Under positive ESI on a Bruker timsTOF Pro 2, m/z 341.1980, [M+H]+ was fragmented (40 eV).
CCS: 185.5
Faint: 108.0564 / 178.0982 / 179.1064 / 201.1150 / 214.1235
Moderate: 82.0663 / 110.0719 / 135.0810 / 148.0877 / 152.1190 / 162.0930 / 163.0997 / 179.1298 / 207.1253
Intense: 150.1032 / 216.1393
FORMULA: C19H24N4O2
NAME: 3-(7-methoxy-1,2,3,4-tetrahydroisoquinolin-2-yl)-1-(1-methyl-1H-pyrazol-4-yl)piperidin-2-one
SMILES: COc1ccc2c(c1)CN(C1CCCN(c3cnn(C)c3)C1=O)CC2
